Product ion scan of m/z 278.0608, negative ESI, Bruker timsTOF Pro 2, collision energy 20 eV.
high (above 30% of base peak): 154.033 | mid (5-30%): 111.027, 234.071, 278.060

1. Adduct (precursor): [M-H]-
2. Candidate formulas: C10H7F2N7O (+0.2 ppm), C12H13N3O3S (+1.1 ppm), C10H18NO4PS (-4.8 ppm), C14H11F2NO3 (-9.4 ppm), C10H12F3N3OS (+9.9 ppm); 40 CHNOPSFCl formulas within 10 ppm
3. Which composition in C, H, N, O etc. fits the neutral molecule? C12H13N3O3S
4. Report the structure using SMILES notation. Cc1cc(C)c(C(=O)Nc2ccn(CC(=O)O)n2)s1
